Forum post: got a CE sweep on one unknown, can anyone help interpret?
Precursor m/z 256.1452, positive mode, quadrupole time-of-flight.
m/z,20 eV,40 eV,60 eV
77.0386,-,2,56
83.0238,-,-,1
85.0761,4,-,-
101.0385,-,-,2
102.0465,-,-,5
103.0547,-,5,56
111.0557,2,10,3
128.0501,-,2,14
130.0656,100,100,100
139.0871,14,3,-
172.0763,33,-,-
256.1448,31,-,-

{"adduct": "[M+H]+", "fragments": "172.0763 C11H10NO+, 139.0871 C7H11N2O+, 130.0656 C9H8N+, 128.0501 C9H6N+, 77.0386 C6H5+", "formula": "C15H17N3O", "smiles": "c12ccccc1ccn2CCC(=O)N(C)CCC#N"}
